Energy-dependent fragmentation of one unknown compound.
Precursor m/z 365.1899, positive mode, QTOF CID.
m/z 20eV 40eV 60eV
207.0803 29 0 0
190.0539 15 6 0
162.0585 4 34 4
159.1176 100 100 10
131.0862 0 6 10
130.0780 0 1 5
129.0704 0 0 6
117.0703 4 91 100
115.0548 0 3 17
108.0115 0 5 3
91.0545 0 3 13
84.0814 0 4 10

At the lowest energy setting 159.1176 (C12H15+) is the base peak; at the highest, 117.0703 (C9H9+) is.
Question: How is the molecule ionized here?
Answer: [M+H]+
Question: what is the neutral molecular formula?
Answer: C19H28N2O3S
Question: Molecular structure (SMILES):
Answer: c1cccc2c1C(NC(=O)C1CCN(S(C)(=O)=O)CC1)CCC2(C)C
